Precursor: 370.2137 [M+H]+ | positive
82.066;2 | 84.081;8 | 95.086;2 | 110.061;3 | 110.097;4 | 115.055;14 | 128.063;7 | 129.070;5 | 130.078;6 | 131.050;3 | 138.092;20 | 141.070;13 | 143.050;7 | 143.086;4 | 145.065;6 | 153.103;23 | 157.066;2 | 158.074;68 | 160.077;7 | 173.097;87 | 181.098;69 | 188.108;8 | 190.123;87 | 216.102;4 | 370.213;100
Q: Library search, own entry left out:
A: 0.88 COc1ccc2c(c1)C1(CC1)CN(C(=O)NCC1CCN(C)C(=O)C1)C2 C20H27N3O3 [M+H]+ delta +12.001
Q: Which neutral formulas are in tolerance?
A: C14H33ClN5O2P (+1.0 ppm), C19H32NO4P (-1.3 ppm), C20H32ClNO3 (-1.8 ppm), C21H27N3O3 (+3.2 ppm); 44 CHNOPSFCl formulas within 10 ppm
Q: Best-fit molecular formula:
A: C21H27N3O3
Q: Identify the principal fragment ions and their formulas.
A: 190.123 C12H16NO+; 181.098 C9H13N2O2+; 173.097 C12H13O+; 158.074 C9H8N3+; 153.103 C8H13N2O+; 141.070 C11H9+; 138.092 C8H12NO+; 115.055 C9H7+
Q: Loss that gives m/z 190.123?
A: C9H12N2O2
Q: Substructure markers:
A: 84.081 = tetrahydropyridinium (piperidine type)
Q: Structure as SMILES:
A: COc1ccc2c(c1)C1(CC1)CN(C(=O)NC1CC3CCCCN3C1=O)C2
Q: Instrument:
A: Bruker timsTOF Pro 2
Q: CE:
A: stepped 20/40/60 eV
Q: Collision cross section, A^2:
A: 196.6
